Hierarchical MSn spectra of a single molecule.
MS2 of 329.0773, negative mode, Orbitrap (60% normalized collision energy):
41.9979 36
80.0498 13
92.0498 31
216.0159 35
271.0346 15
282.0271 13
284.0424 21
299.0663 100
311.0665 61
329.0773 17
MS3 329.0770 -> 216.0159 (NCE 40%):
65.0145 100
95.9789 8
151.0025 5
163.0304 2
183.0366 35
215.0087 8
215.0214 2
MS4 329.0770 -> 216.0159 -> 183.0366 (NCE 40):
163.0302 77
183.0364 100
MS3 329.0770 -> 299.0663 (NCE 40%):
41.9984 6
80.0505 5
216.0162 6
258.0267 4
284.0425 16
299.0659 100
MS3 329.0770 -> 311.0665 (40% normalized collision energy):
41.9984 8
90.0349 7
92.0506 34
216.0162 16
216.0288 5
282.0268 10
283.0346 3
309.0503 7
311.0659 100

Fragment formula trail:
C17H14FN2O2S- -(C6H9O2)-> C11H5FN2S- -(HS)-> C11H4FN2-
C17H14FN2O2S- -(CH2O)-> C16H12FN2OS-
C17H14FN2O2S- -(H2O)-> C17H12FN2OS-
adduct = [M-H]-
formula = C17H15FN2O2S
smiles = O=c1[nH]c(C2CCOCC2)nc2cc(-c3ccc(F)cc3)sc12
